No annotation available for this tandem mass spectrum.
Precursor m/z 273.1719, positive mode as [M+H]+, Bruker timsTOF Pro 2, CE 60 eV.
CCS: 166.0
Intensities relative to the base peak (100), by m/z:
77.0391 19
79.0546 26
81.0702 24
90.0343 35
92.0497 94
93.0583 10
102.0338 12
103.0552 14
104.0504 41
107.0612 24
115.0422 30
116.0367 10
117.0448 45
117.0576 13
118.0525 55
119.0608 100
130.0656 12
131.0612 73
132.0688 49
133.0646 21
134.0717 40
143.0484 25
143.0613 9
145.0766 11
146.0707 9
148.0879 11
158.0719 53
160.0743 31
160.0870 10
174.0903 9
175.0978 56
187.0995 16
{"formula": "C15H20N4O", "smiles": "CC1COCCC1Nc1cccc(-c2ncn(C)n2)c1"}
